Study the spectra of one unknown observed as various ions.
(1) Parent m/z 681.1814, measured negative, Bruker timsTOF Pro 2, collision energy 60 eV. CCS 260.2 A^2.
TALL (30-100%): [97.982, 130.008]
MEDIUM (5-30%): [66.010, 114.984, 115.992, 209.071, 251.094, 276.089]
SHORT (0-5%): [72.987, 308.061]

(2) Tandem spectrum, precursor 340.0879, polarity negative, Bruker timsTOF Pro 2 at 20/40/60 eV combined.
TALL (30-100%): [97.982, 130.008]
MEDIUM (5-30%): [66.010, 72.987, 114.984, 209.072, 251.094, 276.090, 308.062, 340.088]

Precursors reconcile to 341.0943 from 681.1814 as [2M-H]-; 341.0952 from 340.0879 as [M-H]-.
Q: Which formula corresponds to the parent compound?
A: C16H15N5O2S
Q: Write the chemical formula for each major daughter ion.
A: from the [M-H]- precursor, 308.062 C15H10N5OS-, 209.072 C13H9N2O-, 130.008 C3H4N3OS-, 97.982 C2N3S-, 72.987 CHN2S-
Q: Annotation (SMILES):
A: C(NC(=O)Nc1nnc(OC)s1)(c1ccccc1)c1ccncc1
